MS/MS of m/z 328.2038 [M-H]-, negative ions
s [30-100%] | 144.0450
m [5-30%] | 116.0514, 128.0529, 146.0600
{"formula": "C19H27N3O2", "smiles": "C(=O)(NCC1CC(=O)Nc2ccccc21)N(C)C1CCCCCC1", "instrument": "Bruker timsTOF Pro 2", "collision_energy": "60 eV", "ccs": "178.8"}
